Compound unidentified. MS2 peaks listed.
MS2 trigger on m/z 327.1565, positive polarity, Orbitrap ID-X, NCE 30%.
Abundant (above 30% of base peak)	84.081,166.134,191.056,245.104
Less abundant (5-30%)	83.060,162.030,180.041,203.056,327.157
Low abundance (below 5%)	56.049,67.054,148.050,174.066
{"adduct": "[M+H]+", "precursor_ion": "C16H19N6O2+", "fragments": "245.104 C12H13N4O2+; 203.056 C9H7N4O2+; 191.056 C8H7N4O2+; 166.134 C9H16N3+; 162.030 C7H4N3O2+; 84.081 C5H10N+; 83.060 C4H7N2+; 67.054 C5H7+", "formula": "C16H18N6O2", "rdbe": "11", "smiles": "Cc1cnn(C2CCN(C(=O)c3ccnc4[nH]c(=O)[nH]c34)CC2)c1"}
